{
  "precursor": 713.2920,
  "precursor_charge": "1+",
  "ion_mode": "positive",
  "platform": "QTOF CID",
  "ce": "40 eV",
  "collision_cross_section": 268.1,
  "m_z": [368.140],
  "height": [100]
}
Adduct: [2M+Na]+
Formula: C18H23N3O2S
